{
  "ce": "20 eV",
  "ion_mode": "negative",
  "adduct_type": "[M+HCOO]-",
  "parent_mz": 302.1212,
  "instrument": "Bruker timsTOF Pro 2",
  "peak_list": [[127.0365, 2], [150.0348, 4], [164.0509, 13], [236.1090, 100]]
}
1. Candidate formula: C13H17F2NO2
2. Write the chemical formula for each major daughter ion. 236.1090 C13H15FNO2-
3. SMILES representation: CC(C)C(O)CNC(=O)Cc1ccc(F)cc1F
